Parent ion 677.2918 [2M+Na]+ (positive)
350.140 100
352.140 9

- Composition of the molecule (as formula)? C16H25NO4S
- Can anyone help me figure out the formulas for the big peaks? 350.140 C16H25NNaO4S+
- Instrument: Bruker timsTOF Pro 2
- Energy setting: 40 eV
- Collision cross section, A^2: 279.5
